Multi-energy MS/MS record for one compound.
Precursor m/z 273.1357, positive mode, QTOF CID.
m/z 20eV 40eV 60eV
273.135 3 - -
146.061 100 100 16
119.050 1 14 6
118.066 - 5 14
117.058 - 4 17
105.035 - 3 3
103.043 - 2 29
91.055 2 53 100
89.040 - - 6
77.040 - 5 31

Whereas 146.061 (C9H8NO+) is the most intense fragment under gentle conditions, 91.055 (C7H7+) prevails under harsh ones.
Question: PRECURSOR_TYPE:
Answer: [M+H]+
Question: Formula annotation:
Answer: C14H16N4O2
Question: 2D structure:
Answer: CCCc1nnc(NCc2ccc(OC)c(C#N)c2)o1
